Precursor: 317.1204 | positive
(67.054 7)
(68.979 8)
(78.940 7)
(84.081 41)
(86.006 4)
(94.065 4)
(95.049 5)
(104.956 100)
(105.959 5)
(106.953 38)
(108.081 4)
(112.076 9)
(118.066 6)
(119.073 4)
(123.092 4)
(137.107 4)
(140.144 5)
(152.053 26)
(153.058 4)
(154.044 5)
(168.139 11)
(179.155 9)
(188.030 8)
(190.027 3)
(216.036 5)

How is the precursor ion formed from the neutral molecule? [M+H]+
Which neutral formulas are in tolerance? C16H14F2N4O (-1.4 ppm), C13H21ClN4OS (+2.1 ppm), C15H22Cl2N2O (+7.0 ppm), C8H15F3N6O4 (+7.7 ppm), C9H17N8O3P (-9.5 ppm); 55 CHNOPSFCl formulas within 10 ppm
State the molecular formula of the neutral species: C13H21ClN4OS
Parent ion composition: C13H22ClN4OS+
Main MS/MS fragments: 179.155 C11H19N2+; 168.139 C10H18NO+; 112.076 C6H10NO+; 84.081 C5H10N+; 67.054 C5H7+
Identify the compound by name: 1-{[(5-chloro-1,2,3-thiadiazol-4-yl)methyl]amino}-N-(2-methylpropyl)cyclopentane-1-carboxamide
SMILES: C1CCC(NCc2nnsc2Cl)(C(=O)NCC(C)C)C1
Instrument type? Bruker timsTOF Pro 2
Energy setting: 40 eV
Collision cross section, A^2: 175.1
